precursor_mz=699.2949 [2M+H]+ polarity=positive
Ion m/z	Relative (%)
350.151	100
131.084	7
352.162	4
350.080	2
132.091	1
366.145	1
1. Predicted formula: C20H19N3O3
2. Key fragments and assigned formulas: 350.151 C20H20N3O3+, 131.084 C10H11+
3. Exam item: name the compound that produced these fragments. N-[cyclopropyl(phenyl)methyl]-2-[4-(1,3,4-oxadiazol-2-yl)phenoxy]acetamide
4. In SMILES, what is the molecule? O=C(COc1ccc(-c2nnco2)cc1)NC(c1ccccc1)C1CC1
5. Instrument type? Bruker timsTOF Pro 2
6. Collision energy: 20 eV
7. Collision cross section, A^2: 249.5
